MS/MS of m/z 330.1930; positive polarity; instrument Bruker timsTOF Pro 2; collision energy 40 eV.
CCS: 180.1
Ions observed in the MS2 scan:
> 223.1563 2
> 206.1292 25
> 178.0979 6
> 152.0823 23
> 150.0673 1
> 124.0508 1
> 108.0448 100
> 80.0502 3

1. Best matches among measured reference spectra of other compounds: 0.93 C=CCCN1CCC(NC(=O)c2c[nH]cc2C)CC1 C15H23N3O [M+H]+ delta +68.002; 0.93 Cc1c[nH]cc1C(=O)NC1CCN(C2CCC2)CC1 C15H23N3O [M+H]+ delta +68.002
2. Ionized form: [M+H]+
3. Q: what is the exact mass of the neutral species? 329.1852
4. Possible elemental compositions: C9H25ClFN9O (+0.8 ppm), C11H29Cl2N7 (-1.3 ppm), C17H23N5O2 (+1.7 ppm), C10H28FN7S2 (+7.8 ppm); 26 CHNOPSFCl formulas within 10 ppm
5. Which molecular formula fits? C17H23N5O2
6. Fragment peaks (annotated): 206.1292 C11H16N3O+; 152.0823 C7H10N3O+; 108.0448 C6H6NO+
7. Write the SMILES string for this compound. CCn1ccnc(N2CCC(NC(=O)c3cc[nH]c3C)CC2)c1=O
